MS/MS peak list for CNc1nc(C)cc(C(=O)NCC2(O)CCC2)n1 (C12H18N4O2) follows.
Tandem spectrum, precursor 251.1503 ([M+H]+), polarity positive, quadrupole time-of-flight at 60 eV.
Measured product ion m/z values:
mz = [78.0351,80.0507,81.0460,82.0416,95.0614,105.0458,107.0478,122.0724,149.0843]
i = [140,40,972,56,1000,57,43,332,31]
label = ["C5H4N+","C5H6N+","","","C5H7N2+","C6H5N2+","","C6H8N3+","C7H9N4+"]
CCS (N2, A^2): 166.3
